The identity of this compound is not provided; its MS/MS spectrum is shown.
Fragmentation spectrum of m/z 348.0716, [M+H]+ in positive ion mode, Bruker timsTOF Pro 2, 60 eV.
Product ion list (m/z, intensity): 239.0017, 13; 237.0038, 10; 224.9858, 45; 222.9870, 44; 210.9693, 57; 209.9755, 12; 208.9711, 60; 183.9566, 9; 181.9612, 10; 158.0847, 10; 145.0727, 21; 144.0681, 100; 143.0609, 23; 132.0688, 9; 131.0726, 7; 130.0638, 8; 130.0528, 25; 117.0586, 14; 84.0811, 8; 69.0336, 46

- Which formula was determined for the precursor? C16H19BrN3O+
- Fragment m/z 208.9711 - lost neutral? C8H13NO
- Which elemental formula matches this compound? C16H18BrN3O
- Write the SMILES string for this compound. N#Cc1cc(Br)ccc1N1CCCN(C(=O)C2CC2)CC1
